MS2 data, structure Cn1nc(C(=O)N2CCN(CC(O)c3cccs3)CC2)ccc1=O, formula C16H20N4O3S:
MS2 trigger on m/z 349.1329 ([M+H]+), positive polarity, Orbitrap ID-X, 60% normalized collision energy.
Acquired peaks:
43.0292 5
53.0386 25 C4H5+
80.0131 5 C4H2NO+
94.0050 7
95.0127 36
97.0107 6 C5H5S+
97.0760 22 C5H9N2+
109.0285 27
109.0396 19 C5H5N2O+
111.0264 7 C6H7S+
118.0652 4
136.0507 13 C6H6N3O+
137.0346 100 C6H5N2O2+
152.0529 35 C8H10NS+
155.0452 97
178.0323 11 C9H8NOS+
180.0770 8 C8H10N3O2+
194.0873 11 C10H14N2S+
206.0927 47 C10H12N3O2+
244.0541 9
